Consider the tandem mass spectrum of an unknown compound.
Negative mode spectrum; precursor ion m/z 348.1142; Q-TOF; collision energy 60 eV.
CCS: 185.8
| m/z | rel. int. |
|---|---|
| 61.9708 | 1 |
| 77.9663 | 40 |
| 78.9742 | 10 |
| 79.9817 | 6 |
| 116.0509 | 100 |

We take [M-H]-, so the intact neutral weighs 348.1142 + 1.0073 = 349.1215 Da.
Accurate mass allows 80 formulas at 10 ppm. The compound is C15H19N5O3S (+1.8 ppm, 9 rings plus double bonds).
Product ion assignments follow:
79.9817 H2NO2S-, loss of C15H16N4O
78.9742 HNO2S-, loss of C15H17N4O
77.9663 NO2S-, loss of C15H18N4O
Structural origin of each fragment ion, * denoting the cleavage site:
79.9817 *S(N)(=O)=O
78.9742 *S(N)(=O)=O
77.9663 *S(N)(=O)=O
Structure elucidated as Cc1cc(C(=O)N2CCN(S(N)(=O)=O)CC2)nn1-c1ccccc1; its formula is C15H19N5O3S.
